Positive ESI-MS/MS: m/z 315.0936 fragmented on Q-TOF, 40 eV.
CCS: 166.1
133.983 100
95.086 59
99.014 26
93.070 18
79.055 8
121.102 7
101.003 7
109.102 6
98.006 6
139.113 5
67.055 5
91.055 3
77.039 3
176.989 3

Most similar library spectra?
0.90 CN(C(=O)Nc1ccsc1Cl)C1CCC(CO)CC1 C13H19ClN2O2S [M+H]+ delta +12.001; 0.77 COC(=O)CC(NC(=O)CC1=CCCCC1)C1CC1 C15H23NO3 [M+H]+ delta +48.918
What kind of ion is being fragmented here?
[M+H]+
What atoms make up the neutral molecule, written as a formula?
C14H19ClN2O2S
Q: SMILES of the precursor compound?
O=C(Nc1ccsc1Cl)NC1CCCC12CCOCC2
